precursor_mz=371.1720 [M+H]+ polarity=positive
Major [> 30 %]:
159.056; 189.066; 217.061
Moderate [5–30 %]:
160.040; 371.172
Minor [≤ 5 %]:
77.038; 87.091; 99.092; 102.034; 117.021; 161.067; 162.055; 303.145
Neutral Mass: 370.1641
Formula: C19H22N4O4
Precursor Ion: C19H23N4O4+
Groups: amide, methoxy, benzene ring, piperazine, pyrimidine
Smiles: COc1ccc2c(=O)n(CC(=O)N3CCN(C(=O)C4CC4)CC3)cnc2c1
Instrument: Bruker timsTOF Pro 2
Collision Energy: stepped 20/40/60 eV
Ccs: 185.9
